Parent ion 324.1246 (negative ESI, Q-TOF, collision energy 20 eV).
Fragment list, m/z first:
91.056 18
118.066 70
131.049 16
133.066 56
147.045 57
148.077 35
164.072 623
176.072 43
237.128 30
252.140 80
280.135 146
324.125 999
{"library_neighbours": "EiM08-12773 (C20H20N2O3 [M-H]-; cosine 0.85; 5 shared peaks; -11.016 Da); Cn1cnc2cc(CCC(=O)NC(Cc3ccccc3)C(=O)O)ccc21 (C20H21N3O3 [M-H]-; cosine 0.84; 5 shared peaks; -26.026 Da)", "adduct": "[M-H]-", "formula": "C19H19NO4", "fragments": "280.135 C18H18NO2-; 252.140 C17H18NO-; 176.072 C10H10NO2-; 164.072 C9H10NO2-; 148.077 C9H10NO-; 147.045 C9H7O2-; 133.066 C9H9O-; 118.066 C8H8N-", "smiles": "O=C(CC1OCc2ccccc21)NC(Cc1ccccc1)C(=O)O"}
